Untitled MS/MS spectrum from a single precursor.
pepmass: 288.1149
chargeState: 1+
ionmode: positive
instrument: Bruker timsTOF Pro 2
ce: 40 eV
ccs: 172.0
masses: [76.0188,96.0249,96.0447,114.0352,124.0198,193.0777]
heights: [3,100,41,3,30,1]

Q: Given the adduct [M+H]+, what is the neutral mass? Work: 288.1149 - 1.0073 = 287.1076 Da.
Formula: C15H14FN3O2, +2.2 ppm, RDBE 10 (one of 30 candidates at 10 ppm).
Main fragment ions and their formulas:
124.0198 C6H3FNO+, loss of C9H12N2O
96.0447 C5H6NO+, loss of C10H9FN2O
96.0249 C5H3FN+, loss of C10H12N2O2
Assign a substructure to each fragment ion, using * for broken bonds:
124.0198 *C(=O)c1ccc(F)cn1
96.0447 *Oc1ccncc1
96.0249 *c1ccc(F)cn1
Taken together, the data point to O=C(c1ccc(F)cn1)N1CCC(Oc2ccncc2)C1 (C15H14FN3O2).
FYI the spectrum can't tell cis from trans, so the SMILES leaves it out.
